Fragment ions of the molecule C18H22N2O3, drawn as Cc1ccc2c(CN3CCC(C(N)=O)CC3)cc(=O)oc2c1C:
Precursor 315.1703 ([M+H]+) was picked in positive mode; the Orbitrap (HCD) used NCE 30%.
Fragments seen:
S, > 30 %: 298.1436 [C18H20NO3+]
M, 5–30 %: 270.1487 [C17H20NO2+],315.1700 [C18H23N2O3+]
W, ≤ 5 %: 159.0805 [C11H11O+],280.1331 [C18H18NO2+]
